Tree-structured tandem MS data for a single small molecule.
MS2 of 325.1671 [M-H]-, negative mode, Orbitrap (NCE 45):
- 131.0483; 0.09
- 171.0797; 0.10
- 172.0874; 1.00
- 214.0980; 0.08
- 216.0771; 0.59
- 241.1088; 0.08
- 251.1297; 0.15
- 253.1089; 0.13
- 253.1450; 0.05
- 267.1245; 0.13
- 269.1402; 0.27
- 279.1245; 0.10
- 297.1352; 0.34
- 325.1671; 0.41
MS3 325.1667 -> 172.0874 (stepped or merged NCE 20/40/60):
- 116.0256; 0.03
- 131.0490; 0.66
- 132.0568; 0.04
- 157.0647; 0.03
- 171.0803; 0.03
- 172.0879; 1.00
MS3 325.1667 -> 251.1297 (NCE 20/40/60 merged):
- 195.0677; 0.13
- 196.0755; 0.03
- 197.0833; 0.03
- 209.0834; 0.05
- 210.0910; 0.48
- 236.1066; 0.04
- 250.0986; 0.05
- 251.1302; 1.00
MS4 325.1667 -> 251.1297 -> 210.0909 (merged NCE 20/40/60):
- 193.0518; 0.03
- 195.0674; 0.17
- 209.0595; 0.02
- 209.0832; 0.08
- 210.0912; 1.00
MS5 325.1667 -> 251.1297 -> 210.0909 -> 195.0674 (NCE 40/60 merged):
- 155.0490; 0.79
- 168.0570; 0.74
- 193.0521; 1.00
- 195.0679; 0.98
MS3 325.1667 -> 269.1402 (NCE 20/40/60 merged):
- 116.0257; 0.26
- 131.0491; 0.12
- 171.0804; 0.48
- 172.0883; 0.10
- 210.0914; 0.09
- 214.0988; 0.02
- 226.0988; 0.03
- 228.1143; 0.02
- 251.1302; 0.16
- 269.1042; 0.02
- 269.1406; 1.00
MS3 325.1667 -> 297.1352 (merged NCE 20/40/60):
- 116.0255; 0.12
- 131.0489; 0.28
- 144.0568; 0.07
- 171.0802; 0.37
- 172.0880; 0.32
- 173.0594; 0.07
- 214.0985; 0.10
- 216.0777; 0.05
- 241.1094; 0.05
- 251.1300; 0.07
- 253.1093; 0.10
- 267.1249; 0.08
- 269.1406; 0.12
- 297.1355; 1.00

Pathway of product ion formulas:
C18H21N4O2- -(C8H11NO2)-> C10H10N3-
C18H21N4O2- -(C3H6O2)-> C15H15N4- -(C3H5)-> C12H10N4- -(CH3)-> C11H7N4-
C18H21N4O2- -(C3H4O)-> C15H17N4O-
C18H21N4O2- -(C2H4)-> C16H17N4O2-
Formula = C18H22N4O2
Smiles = O=C(c1ccnc2nc(CC3CC3)[nH]c12)N1CCOCC12CCC2
